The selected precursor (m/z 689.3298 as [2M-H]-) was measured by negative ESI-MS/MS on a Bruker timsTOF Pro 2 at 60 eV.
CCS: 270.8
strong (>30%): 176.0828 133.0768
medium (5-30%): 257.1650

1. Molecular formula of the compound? C18H23N3O4
2. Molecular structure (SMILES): C(=O)(O)C1(C(=O)Nc2ccc3c(c2)N(C(N)=O)CC3)CCCCCC1
